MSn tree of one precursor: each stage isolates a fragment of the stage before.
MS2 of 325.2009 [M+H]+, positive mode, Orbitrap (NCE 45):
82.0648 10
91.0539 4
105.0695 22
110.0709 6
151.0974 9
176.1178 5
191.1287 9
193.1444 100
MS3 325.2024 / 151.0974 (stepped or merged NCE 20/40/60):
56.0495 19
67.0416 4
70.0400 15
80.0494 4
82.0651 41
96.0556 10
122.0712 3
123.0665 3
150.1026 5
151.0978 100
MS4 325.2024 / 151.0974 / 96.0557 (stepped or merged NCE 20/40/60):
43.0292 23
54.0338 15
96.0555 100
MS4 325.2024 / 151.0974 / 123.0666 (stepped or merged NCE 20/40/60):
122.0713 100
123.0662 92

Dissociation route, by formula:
C19H25N4O+, minus C12H14O gives C7H11N4+, minus C3H5N gives C4H6N3+
C19H25N4O+, minus C12H14O gives C7H11N4+, minus C2H4 gives C5H7N4+
Q: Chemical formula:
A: C19H24N4O
Q: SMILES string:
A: O=C(CCc1ccccc1)N1CCC(c2nncn2C2CC2)CC1
